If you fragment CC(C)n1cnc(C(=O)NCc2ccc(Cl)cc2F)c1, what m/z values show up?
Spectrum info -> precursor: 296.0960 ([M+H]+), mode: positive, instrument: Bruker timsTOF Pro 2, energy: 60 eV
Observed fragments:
big peaks, over 30%: 95.025	143.007 | mid-size peaks, 5 to 30%: 107.030	108.037	116.991 | small peaks, up to 5%: 68.014	83.030	137.071
Collision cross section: 174.4
